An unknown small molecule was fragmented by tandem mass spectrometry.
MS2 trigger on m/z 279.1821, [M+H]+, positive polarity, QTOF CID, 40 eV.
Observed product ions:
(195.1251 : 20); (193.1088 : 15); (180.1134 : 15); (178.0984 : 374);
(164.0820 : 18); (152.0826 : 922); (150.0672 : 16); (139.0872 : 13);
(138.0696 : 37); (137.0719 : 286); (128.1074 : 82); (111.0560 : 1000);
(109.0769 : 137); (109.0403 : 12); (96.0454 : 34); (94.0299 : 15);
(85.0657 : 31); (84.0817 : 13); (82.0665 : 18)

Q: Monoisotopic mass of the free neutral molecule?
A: 278.1743
Q: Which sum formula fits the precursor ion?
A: C14H23N4O2+
Q: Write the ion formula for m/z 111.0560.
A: C5H7N2O+
Q: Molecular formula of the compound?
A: C14H22N4O2
Q: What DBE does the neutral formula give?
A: 6
Q: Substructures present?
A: methoxy, tertiary amine, aniline nitrogen, piperazine, pyrimidine
Q: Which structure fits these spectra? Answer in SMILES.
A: COc1cc(N2CCN(CC3CCCO3)CC2)ncn1
